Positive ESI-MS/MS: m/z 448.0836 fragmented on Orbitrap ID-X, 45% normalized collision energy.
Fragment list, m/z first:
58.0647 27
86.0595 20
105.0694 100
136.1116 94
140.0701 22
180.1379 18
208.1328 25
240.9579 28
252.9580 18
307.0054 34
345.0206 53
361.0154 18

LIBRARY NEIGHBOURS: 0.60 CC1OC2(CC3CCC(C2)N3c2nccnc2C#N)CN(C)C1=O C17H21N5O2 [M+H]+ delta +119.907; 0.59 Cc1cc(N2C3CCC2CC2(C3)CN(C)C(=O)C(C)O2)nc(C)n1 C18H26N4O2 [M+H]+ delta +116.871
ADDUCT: [M+H]+
FORMULA: C18H21BrF3N3O2
FRAGMENTS: 345.0206 C14H13BrF3N2+; 307.0054 C11H11BrF3N2+; 240.9579 C6H5BrF3N2+; 208.1328 C12H18NO2+; 140.0701 C7H10NO2+; 136.1116 C9H14N+; 105.0694 C8H9+; 58.0647 C3H8N+
RDBE: 8
GROUPS: lactam; pyridine; piperidine; morpholine; pyrrolidine; trifluoromethyl; aryl bromide
SMILES: CC1OC2(CC3CCC(C2)N3c2ncc(C(F)(F)F)cc2Br)CN(C)C1=O
